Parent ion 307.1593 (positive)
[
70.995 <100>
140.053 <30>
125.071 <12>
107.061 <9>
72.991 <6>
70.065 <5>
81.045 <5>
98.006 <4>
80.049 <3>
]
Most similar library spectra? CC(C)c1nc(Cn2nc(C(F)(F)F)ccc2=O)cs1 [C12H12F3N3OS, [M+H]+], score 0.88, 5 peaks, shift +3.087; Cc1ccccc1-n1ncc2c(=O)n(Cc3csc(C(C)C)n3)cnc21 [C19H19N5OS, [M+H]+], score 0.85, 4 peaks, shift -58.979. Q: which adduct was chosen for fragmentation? [M+H]+. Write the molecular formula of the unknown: C15H22N4OS. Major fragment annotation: 140.053 C7H10NS+; 125.071 C6H9N2O+; 107.061 C6H7N2+; 98.006 C4H4NS+; 81.045 C4H5N2+; 80.049 C5H6N+; 70.065 C4H8N+. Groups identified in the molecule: tertiary amine, morpholine, pyrazole, thiazole. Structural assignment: CC(C)c1nc(CN2CCOC(Cn3cccn3)C2)cs1. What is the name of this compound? 4-{[2-(propan-2-yl)-1,3-thiazol-4-yl]methyl}-2-[(1H-pyrazol-1-yl)methyl]morpholine. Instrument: Bruker timsTOF Pro 2. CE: 60 eV. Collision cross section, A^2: 167.3.
